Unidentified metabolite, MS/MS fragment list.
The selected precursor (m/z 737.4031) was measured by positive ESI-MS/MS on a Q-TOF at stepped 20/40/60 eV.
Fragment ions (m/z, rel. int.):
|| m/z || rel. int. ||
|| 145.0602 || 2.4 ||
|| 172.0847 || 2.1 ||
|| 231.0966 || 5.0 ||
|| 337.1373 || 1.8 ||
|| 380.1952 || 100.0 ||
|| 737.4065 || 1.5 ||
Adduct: [2M+Na]+
Formula: C20H27N3O3
Smiles: n1nc(COc2cc(C)ccc2C(C)C)n2c1CCC(C(=O)OC)CC2
Name: methyl 3-{[5-methyl-2-(propan-2-yl)phenoxy]methyl}-5H,6H,7H,8H,9H-[1,2,4]triazolo[4,3-a]azepine-7-carboxylate
